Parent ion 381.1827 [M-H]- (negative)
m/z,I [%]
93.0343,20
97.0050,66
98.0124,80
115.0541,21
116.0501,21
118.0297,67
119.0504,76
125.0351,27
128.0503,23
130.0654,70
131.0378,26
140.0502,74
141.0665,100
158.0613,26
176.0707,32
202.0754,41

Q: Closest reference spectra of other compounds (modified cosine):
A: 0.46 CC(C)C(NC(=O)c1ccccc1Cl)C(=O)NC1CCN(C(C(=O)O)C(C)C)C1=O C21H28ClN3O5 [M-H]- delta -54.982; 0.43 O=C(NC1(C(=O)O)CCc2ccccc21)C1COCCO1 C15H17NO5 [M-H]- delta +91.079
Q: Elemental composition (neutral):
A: C22H26N2O4
Q: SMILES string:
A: COc1ccccc1C(=O)NC(C(=O)NC1c2ccccc2CC1O)C(C)C
Q: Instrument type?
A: Bruker timsTOF Pro 2
Q: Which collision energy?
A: 60 eV
Q: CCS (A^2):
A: 193.9
